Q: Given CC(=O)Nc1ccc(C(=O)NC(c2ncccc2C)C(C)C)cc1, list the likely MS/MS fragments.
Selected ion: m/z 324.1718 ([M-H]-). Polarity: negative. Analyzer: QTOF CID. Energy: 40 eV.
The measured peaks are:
[91.0438,2] "C6H5N-"
[118.0292,6] "C7H4NO-"
[133.0537,100] "C8H7NO-"
[134.0508,3] "C7H6N2O-"
[161.0486,17] "C9H7NO2-"
[281.1149,4] "C16H15N3O2-"
[324.1679,3]
Ion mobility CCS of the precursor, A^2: 192.1
